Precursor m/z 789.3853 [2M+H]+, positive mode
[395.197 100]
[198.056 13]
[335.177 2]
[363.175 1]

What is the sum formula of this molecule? C23H26N2O4
Exercise: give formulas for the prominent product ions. 395.197 C23H27N2O4+, 198.056 C12H8NO2+
functional_groups: ester; amide; methoxy; benzene ring; pyridine; piperidine
What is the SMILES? COC(=O)C1CCC2CN(C(=O)c3ccc(Oc4cccnc4)cc3)CCC2C1
MS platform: Bruker timsTOF Pro 2
Collision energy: 20/40/60 eV combined
CCS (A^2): 281.2
